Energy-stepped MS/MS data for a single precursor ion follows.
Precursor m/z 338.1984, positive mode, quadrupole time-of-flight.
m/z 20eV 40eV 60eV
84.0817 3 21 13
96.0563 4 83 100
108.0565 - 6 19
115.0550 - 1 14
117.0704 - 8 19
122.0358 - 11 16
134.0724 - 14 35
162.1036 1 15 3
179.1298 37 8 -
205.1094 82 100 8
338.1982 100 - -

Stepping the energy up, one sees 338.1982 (C19H24N5O+) lose its lead to 96.0563 (C4H6N3+).
Adduct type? [M+H]+
Peak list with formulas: 205.1094 C10H13N4O+; 179.1298 C9H15N4+; 162.1036 C9H12N3+; 134.0724 C7H8N3+; 117.0704 C9H9+; 115.0550 C9H7+; 108.0565 C5H6N3+; 96.0563 C4H6N3+
So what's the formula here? C19H23N5O
In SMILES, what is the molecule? O=C(NC1Cc2ccccc2C1)N1CCC(Nc2cccnn2)CC1
